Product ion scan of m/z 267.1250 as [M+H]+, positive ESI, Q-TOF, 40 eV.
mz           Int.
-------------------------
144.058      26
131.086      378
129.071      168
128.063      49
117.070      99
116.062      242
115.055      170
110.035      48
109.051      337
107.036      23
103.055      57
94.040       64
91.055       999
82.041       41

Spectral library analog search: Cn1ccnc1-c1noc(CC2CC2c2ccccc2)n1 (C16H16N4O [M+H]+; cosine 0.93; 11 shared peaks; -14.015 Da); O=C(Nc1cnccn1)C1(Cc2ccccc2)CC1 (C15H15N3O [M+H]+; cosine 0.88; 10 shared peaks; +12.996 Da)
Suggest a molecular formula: C15H14N4O
Which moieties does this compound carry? benzene ring; imidazole
Translate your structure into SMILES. c1ccc(C2CC2Cc2nc(-c3ncc[nH]3)no2)cc1
Can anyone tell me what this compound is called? 3-(1H-imidazol-2-yl)-5-{[(1S,2R)-2-phenylcyclopropyl]methyl}-1,2,4-oxadiazole
